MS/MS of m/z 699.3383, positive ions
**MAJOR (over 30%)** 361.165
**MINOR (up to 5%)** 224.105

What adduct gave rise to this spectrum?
[2M+Na]+
Calculate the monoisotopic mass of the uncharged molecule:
338.1743
State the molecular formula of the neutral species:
C19H22N4O2
Report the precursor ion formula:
C38H44N8NaO4+
Annotate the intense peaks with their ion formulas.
361.165 C19H22N4NaO2+
Q: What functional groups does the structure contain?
urea, benzene ring, piperidine, pyrazole
Molecular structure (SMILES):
O=C(NCCn1cccn1)N1CCCC2(C=Cc3ccccc3O2)C1
Instrument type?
Bruker timsTOF Pro 2
CE:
stepped 20/40/60 eV
Collision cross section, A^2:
252.8
